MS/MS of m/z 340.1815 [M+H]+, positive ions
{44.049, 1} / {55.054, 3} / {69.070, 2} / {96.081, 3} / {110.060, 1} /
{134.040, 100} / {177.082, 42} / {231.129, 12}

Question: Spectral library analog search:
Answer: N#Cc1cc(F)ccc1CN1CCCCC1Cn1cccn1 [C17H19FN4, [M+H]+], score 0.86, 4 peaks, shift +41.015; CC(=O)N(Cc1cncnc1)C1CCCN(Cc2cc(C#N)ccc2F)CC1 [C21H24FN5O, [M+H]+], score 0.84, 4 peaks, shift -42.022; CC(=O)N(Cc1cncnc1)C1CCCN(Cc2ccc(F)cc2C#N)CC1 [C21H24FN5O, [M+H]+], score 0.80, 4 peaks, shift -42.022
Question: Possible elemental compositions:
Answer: C12H23F6N3O (-0.9 ppm), C20H22FN3O (-1.4 ppm), C12H24ClF2N7 (-2.2 ppm), C16H31Cl2NO2 (+3.1 ppm), C17H23F2N3O2 (-4.7 ppm); 16 CHNOPSFCl formulas within 5 ppm
Question: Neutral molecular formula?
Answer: C20H22FN3O
Question: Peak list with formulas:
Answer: 231.129 C14H16FN2+; 177.082 C10H10FN2+; 134.040 C8H5FN+
Question: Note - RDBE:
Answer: 11
Question: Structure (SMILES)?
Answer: Cc1cc(OCC2CCCN(Cc3ccc(C#N)cc3F)C2)ccn1
Question: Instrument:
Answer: Orbitrap ID-X
Question: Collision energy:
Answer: NCE 60
